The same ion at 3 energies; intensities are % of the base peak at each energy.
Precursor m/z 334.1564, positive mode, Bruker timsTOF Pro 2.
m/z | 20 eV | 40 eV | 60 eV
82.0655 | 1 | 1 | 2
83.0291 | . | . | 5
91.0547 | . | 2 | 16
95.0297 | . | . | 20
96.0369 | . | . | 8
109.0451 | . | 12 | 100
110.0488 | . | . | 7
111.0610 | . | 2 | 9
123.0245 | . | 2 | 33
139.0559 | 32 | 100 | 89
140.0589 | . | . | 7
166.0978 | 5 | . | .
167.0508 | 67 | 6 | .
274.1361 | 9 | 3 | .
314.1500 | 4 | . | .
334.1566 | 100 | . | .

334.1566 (C17H21FN3O3+) rules the low-energy spectrum, and 109.0451 (C7H6F+) rules the high-energy one.
- Adduct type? [M+H]+
- State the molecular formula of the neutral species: C17H20FN3O3
- Suggested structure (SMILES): COC(=O)C(c1ccc(F)cc1)N1CCC(c2nc(C)no2)CC1
- Title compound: methyl 2-(4-fluorophenyl)-2-[4-(3-methyl-1,2,4-oxadiazol-5-yl)piperidin-1-yl]acetate
